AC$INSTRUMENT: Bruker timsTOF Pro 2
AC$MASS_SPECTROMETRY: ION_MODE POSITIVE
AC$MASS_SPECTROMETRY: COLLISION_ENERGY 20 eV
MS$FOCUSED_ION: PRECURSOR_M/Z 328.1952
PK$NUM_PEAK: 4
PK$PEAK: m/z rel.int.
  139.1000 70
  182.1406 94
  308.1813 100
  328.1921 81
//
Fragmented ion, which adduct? [M+H]+. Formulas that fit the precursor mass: C15H23F2N5O (+2.6 ppm), C15H26FN5S (-4.2 ppm), C13H29NO8 (-4.3 ppm); 21 CHNOPSFCl formulas within 10 ppm. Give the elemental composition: C15H23F2N5O. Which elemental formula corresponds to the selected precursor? C15H24F2N5O+. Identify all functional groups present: amide, tertiary amine, piperazine. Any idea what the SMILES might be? Cc1nc(CN2CCN(C(=O)C3CCC(F)(F)CC3)CC2)n[nH]1.
